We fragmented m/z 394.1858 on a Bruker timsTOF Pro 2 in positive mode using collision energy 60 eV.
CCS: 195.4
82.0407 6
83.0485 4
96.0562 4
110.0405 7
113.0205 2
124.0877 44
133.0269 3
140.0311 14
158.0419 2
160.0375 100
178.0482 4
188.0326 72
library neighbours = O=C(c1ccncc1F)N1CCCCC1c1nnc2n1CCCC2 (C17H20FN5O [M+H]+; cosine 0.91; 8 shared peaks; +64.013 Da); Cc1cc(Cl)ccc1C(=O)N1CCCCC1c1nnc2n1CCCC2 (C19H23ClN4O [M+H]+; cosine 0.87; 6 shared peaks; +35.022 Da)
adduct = [M+H]+
neutral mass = 393.1776
formula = C19H22F3N5O
groups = amide; pyridine; piperidine; trifluoromethyl
smiles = Cc1nc(C(F)(F)F)ccc1C(=O)N1CCCCC1c1nnc2n1CCCC2
